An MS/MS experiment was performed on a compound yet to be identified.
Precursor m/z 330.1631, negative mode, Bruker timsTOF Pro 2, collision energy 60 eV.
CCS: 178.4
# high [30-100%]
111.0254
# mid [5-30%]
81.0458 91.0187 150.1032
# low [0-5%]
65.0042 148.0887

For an [M-H]- ion, the uncharged species has mass 330.1631 + 1.0073 = 331.1704 Da.
With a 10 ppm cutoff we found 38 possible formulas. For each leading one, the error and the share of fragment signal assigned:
C19H26NO2P +0.8 ppm, 100%
C15H23F2N3O3 -1.1 ppm, 100%
C18H22FN3O2 +2.3 ppm, 100%
C21H21N3O +5.8 ppm, 100%
Fragment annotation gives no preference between C18H22FN3O2 and C21H21N3O; C18H22FN3O2 is the formula (+2.3 ppm, RDBE 9).
Fragment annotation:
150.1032 C8H12N3-, loss of C10H9FO2
111.0254 C6H4FO-, loss of C12H17N3O
91.0187 C6H3O-, loss of C12H18FN3O
81.0458 C4H5N2-, loss of C14H16FNO2
Q: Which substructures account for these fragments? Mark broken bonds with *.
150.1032 *N1CCCC(c2ccn[nH]2)C1
111.0254 *Oc1cccc(F)c1
91.0187 *Oc1cccc(*)c1
81.0458 *C(*)c1ccn[nH]1
Identified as O=C(CCCOc1cccc(F)c1)N1CCCC(c2ccn[nH]2)C1 (molecular formula C18H22FN3O2).
